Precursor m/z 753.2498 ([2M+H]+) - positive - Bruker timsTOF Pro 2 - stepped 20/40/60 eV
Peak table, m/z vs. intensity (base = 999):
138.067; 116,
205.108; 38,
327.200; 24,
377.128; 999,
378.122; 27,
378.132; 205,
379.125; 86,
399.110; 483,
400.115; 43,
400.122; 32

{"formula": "C17H20N4O4S", "smiles": "COc1ccc(S(=O)(=O)N2CCN(c3cc(C(N)=O)ccn3)CC2)cc1"}
